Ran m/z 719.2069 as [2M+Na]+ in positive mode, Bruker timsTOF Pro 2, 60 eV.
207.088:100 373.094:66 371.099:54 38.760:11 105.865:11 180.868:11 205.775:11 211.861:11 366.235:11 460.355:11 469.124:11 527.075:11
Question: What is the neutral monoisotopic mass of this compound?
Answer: 348.1079
Question: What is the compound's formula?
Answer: C16H20N4OS2
